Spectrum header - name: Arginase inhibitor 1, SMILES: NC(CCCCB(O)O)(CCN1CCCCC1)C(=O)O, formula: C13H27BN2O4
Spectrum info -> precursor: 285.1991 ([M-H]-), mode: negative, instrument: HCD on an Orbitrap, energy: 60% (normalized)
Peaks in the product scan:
mz 42.9993 intens 36 <BO2->, mz 112.0207 intens 100, mz 267.1873 intens 7 <C13H24BN2O3->
